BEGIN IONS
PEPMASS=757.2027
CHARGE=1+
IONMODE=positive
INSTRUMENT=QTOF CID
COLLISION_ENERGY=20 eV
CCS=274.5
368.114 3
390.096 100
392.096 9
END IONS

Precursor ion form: [2M+Na]+. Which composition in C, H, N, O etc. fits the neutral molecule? C15H20F3NO4S. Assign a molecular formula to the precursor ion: C30H40F6N2NaO8S2+.
